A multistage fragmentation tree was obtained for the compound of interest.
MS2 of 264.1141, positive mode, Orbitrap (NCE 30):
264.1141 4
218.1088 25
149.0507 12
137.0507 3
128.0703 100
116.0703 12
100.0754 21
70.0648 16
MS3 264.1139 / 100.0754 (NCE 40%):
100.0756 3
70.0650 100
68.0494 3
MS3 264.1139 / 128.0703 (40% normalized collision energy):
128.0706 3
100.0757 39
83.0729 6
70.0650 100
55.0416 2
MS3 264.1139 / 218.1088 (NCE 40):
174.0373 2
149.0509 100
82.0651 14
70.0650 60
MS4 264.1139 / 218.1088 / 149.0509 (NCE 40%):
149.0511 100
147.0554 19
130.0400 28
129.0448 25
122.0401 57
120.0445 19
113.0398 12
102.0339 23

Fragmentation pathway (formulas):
C13H15FN3O2+, minus C8H5FN2O gives C5H10NO+
C13H15FN3O2+, minus C7H5FN2 gives C6H10NO2+
C13H15FN3O2+, minus CH2O2 gives C12H13FN3+, minus C4H7N gives C8H6FN2+
adduct: [M+H]+
formula: C13H14FN3O2
name: (2R)-1-[(4-fluoro-1H-1,3-benzodiazol-2-yl)methyl]pyrrolidine-2-carboxylic acid
smiles: O=C(O)C1CCCN1Cc1nc2c(F)cccc2[nH]1
